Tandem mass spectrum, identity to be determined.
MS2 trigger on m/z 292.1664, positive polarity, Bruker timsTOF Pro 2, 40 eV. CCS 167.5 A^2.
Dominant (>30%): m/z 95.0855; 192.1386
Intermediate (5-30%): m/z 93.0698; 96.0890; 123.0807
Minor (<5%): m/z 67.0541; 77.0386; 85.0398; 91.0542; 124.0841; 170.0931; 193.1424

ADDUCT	[M+H]+
FRAGMENTS	192.1386 C12H18NO+, 123.0807 C8H11O+, 95.0855 C7H11+, 93.0698 C7H9+
FORMULA	C15H21N3O3
NAME	2-cyclopentylidene-N-[(3S,4S)-4-(1H-pyrazol-4-yloxy)oxolan-3-yl]propanamide
SMILES	CC(C(=O)NC1COCC1Oc1cn[nH]c1)=C1CCCC1
